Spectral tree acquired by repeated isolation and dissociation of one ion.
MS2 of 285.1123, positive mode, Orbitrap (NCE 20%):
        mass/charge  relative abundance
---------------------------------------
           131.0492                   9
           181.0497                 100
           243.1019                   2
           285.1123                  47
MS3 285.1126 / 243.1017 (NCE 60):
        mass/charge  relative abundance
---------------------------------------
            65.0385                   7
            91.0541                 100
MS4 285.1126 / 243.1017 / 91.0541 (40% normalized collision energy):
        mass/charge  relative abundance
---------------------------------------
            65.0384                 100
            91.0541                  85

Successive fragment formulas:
C17H17O4+, minus C2H2O gives C15H15O3+, minus C8H8O3 gives C7H7+
{"adduct": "[M+H]+", "formula": "C17H16O4", "class": "Linear 1,3-diarylpropanoids / Chalcones and dihydrochalcones", "name": "Flavokawain b", "smiles": "COc1cc(O)c(C(=O)C=Cc2ccccc2)c(OC)c1"}
